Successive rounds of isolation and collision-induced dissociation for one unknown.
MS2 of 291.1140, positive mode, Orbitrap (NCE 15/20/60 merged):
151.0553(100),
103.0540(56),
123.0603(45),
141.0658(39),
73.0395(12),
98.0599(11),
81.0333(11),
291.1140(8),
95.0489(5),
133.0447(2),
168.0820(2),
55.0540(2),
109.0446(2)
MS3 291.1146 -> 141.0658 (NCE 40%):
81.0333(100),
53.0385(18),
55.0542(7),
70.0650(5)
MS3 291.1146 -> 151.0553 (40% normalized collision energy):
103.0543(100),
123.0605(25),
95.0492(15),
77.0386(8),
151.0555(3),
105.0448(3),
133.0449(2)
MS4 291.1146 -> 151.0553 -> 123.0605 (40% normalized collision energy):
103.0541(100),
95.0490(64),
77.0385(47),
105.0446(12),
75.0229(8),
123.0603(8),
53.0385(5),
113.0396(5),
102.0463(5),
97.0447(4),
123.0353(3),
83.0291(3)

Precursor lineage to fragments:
C15H16FN2O3+ -(C9H7FO)-> C6H9N2O2+
C15H16FN2O3+ -(C6H8N2O2)-> C9H8FO+ -(CO)-> C8H8F+
ADDUCT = [M+H]+
FORMULA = C15H15FN2O3
SMILES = O=C(NCc1ccoc1)NC1CCOc2ccc(F)cc21
